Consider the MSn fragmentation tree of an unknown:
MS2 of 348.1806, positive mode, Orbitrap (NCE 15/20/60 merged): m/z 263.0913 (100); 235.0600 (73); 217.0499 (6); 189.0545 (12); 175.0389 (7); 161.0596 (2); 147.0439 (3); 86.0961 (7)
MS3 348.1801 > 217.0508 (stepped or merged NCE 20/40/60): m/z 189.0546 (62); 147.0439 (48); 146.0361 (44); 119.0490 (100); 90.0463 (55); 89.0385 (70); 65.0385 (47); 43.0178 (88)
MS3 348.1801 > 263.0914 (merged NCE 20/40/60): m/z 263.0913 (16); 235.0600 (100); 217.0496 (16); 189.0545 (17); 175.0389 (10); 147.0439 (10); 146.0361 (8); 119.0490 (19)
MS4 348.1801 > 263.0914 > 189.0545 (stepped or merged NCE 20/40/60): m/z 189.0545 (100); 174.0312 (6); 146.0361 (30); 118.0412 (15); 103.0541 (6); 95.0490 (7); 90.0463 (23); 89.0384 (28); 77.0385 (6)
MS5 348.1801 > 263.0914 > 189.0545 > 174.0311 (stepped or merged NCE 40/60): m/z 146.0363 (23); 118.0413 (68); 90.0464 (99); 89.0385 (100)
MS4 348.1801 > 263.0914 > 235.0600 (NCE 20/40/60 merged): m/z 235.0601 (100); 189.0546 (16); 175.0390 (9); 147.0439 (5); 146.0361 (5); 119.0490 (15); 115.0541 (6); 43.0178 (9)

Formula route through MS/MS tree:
C19H26NO5+ -(C7H17NO)-> C12H9O4+
C19H26NO5+ -(C5H11N)-> C14H15O5+ -(C3H6O2)-> C11H9O3+ -(CH3)-> C10H6O3+
C19H26NO5+ -(C5H11N)-> C14H15O5+ -(C2H4)-> C12H11O5+
Q: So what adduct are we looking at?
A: [M+H]+
Q: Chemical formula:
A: C19H25NO5
Q: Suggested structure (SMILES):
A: CCOC(=O)c1c(C)oc2c(CN3CCCCC3)cc(OC)c(O)c12
